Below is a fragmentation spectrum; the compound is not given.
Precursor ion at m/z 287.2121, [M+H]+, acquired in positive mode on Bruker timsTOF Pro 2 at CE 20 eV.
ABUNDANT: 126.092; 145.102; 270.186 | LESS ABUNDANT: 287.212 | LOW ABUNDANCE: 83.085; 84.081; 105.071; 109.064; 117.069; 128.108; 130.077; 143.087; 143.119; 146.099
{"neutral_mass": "286.2045", "precursor_ion": "C18H27N2O+", "fragments": "270.186 C18H24NO+, 145.102 C11H13+, 126.092 C7H12NO+", "neutral_losses": "H3N (ammonia) to 270.186", "formula": "C18H26N2O", "rdbe": "7", "groups": "lactam, secondary amine, benzene ring", "smiles": "Cc1ccccc1C1CC(NC2CCC(=O)NC2(C)C)C1", "name": "6,6-dimethyl-5-{[3-(2-methylphenyl)cyclobutyl]amino}piperidin-2-one"}
